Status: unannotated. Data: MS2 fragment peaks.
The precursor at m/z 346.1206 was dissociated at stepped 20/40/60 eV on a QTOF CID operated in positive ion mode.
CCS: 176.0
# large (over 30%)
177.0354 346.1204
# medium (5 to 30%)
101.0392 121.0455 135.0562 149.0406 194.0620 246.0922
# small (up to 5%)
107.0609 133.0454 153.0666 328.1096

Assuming [M+H]+, what neutral mass results? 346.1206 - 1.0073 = 345.1133 Da.
Taking C17H16FN3O4 from the 75 candidates at 10 ppm (+2.4 ppm error, RDBE 11).
So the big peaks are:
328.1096 C17H15FN3O3+, loss of water (H2O)
246.0922 C14H13FNO2+, loss of C3H4N2O2
194.0620 C10H9FNO2+, loss of C7H8N2O2
177.0354 C10H6FO2+, loss of C7H11N3O2
149.0406 C9H6FO+, loss of C8H11N3O3
133.0454 C9H6F+, loss of C8H11N3O4
121.0455 C8H6F+, loss of C9H11N3O4
Suggested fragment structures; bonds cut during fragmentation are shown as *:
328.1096 *CC(NC(=O)c1oc2ccc(F)cc2c1C)C(C*)Oc1cn[nH]c1
194.0620 *NC(=O)c1oc2ccc(F)cc2c1C
177.0354 *C(=O)c1oc2ccc(F)cc2c1C
149.0406 *c1oc2ccc(F)cc2c1C
With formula C17H16FN3O4, the structure that explains the spectrum is C1OCC(Oc2cn[nH]c2)C1NC(=O)c1oc2ccc(F)cc2c1C.
